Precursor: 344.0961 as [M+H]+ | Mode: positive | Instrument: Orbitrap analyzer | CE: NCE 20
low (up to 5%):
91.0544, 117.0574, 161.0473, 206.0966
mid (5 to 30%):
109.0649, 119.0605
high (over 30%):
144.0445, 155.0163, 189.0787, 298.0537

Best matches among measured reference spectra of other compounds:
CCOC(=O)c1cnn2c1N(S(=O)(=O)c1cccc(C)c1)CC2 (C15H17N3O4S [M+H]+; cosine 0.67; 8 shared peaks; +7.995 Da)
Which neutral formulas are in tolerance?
C11H17N7O2S2 (+0.9 ppm), C20H19Cl2N (-1.8 ppm), C18H17NO4S (+2.9 ppm), C16H19F2NOS2 (+3.5 ppm); 40 CHNOPSFCl formulas within 5 ppm
Formula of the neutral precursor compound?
C18H17NO4S
Annotated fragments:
298.0537 C16H12NO3S+, 189.0787 C11H11NO2+, 155.0163 C7H7O2S+, 144.0445 C9H6NO+
Compound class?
Indolecarboxylic acids and derivatives
SMILES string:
CCOC(=O)c1cc2ccccc2n1S(=O)(=O)c1ccc(C)cc1
Name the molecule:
NOD-IN-1
